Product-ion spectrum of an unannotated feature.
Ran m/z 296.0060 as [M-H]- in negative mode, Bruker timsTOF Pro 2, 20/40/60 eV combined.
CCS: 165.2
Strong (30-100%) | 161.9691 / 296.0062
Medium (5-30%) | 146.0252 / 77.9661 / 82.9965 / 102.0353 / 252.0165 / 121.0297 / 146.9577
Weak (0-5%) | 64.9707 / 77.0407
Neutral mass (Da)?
297.0129
Which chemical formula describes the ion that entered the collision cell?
C12H10NO4S2-
Which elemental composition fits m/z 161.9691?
C4H4NO2S2-
Neutral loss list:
CO2 (carbon dioxide) to 252.0165
What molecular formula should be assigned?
C12H11NO4S2
What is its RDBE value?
8
Functional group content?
carboxylic acid; sulfonamide; benzene ring; thiophene
Give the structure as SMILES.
C(NS(=O)(=O)c1cccs1)c1ccc(C(=O)O)cc1
Which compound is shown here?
4-[(thiophene-2-sulfonamido)methyl]benzoic acid
